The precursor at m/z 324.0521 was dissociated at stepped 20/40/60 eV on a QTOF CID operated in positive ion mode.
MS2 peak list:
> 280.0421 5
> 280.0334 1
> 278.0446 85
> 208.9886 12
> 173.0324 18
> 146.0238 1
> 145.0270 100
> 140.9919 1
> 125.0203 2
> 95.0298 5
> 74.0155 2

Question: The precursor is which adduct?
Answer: [M+H]+
Question: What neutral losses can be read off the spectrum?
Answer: CH2O2 (formic acid (or H2O + CO)) to 278.0446
Question: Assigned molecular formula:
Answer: C12H12F3NO4S
Question: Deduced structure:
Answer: O=C(O)C1CCCN1S(=O)(=O)c1cccc(C(F)(F)F)c1
